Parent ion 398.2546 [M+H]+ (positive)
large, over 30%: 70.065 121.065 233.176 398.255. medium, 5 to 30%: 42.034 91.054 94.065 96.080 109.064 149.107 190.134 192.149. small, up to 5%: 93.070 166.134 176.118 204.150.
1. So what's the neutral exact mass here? 397.2478
2. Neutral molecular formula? C22H31N5O2
3. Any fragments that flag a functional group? 91.054 = benzyl/tropylium
4. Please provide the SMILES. COc1ccccc1CNC(=O)CN1CCC(c2nc(C)n3c2CNCC3)CC1
5. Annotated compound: N-[(2-methoxyphenyl)methyl]-2-(4-{3-methyl-5H,6H,7H,8H-imidazo[1,5-a]pyrazin-1-yl}piperidin-1-yl)acetamide
6. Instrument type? Orbitrap ID-X
7. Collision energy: NCE 20/45/60 merged
